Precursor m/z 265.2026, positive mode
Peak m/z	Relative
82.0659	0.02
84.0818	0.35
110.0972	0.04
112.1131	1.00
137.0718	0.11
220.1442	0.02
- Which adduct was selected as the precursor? [M+H]+
- Neutral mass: 264.1950
- Possible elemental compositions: C14H24N4O (+1.2 ppm), C12H29N2O2P (-5.1 ppm), C13H29ClN2O (-5.7 ppm), C13H28O5 (+6.2 ppm); 6 CHNOPSFCl formulas within 10 ppm
- What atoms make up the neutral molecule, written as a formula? C14H24N4O
- Which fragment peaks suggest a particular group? 84.0818 = tetrahydropyridinium (piperidine type)
- Candidate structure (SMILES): CCN1CCCC(NC(=O)c2cc(C(C)C)[nH]n2)C1
- Name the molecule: N-(1-ethylpiperidin-3-yl)-5-(propan-2-yl)-1H-pyrazole-3-carboxamide
- MS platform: Bruker timsTOF Pro 2
- Collision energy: 40 eV
- CCS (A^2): 170.7
